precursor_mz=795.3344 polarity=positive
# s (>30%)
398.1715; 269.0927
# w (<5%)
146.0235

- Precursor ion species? [2M+H]+
- Which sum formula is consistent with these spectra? C21H23N3O5
- What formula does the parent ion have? C42H47N6O10+
- Annotate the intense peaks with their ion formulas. 398.1715 C21H24N3O5+; 269.0927 C15H13N2O3+
- how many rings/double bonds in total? 12
- Proposed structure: O=C(Nc1ccc(C(=O)N2CCC(C(=O)O)CC2)cc1)c1noc2c1CCCC2
- Instrument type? Bruker timsTOF Pro 2
- CE: 60 eV
- Collision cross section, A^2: 290.1
